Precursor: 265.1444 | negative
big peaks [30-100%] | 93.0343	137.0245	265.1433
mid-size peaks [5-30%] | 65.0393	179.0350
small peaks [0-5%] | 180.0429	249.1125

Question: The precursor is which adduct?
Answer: [M-H]-
Question: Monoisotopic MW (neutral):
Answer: 266.1518
Question: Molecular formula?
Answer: C15H22O4
Question: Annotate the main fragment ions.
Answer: 179.0350 C9H7O4-; 137.0245 C7H5O3-; 93.0343 C6H5O-
Question: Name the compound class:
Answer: Prenol lipids / Sesquiterpenoids
Question: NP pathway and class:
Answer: Terpenoids / Sesquiterpenoids / Bisabolane sesquiterpenoids
Question: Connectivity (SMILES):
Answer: CC(C)CCCC(C)(O)c1ccc(C(=O)O)cc1O
Question: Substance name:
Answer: S-Sydonic acid
Question: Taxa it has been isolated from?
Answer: Aspergillus sydowii, Penicillium expansum, Penicillium aculeatum
Question: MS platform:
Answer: Orbitrap ID-X
Question: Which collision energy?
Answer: NCE 20/30/60 merged
